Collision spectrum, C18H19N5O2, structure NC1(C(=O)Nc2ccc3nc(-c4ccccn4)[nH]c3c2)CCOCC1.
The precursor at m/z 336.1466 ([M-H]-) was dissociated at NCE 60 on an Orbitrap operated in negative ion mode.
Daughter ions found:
[moz 208.0746 h 999 ion C12H8N4-; moz 209.0824 h 451 ion C12H9N4-; moz 235.0612 h 162 ion C13H7N4O-]
